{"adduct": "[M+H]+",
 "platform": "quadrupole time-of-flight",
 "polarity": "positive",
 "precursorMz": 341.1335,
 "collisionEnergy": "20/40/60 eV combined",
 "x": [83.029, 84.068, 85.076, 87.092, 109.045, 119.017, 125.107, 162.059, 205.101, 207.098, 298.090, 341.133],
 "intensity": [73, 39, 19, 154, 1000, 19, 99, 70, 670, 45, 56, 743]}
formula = C16H21FN2O3S
smiles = O=C(Cc1ccccc1F)N1CCN(C2CCS(=O)(=O)C2)CC1
name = 3-{4-[2-(2-fluorophenyl)acetyl]piperazin-1-yl}-1lambda6-thiolane-1,1-dione
